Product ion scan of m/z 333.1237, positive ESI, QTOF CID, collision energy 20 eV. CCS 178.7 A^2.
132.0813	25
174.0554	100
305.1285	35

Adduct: [M+H-NH3]+
Neutral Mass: 349.1426
Formula: C20H19N3O3
Smiles: COc1ccc2cc(C(=O)N3CCc4ccccc4C3C(N)=O)[nH]c2c1
